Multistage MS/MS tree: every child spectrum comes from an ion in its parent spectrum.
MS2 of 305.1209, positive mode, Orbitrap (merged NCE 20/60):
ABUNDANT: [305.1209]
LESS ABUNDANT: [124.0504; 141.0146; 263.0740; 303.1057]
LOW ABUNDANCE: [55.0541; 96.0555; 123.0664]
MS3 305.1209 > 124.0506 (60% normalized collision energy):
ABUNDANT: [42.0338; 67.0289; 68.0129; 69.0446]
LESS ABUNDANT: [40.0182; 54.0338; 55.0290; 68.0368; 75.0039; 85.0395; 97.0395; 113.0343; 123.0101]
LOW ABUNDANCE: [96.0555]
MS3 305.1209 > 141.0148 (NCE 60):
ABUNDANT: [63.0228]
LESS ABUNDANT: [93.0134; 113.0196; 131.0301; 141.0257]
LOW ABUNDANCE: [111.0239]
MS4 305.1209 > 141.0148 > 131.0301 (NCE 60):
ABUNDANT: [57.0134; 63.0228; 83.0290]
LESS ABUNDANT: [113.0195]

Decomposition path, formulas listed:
C15H15F2N4O+ -(C10H9F2N)-> C5H6N3O+
C15H15F2N4O+ -(C8H12N4)-> C7H3F2O+
Question: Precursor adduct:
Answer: [M+H]+
Question: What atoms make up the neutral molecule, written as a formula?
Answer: C15H14F2N4O
Question: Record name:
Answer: 3,5-DIFLUORO-N-[2-(PYRROLIDIN-1-YL)PYRIMIDIN-5-YL]BENZAMIDE
Question: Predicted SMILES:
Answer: O=C(Nc1cnc(N2CCCC2)nc1)c1cc(F)cc(F)c1
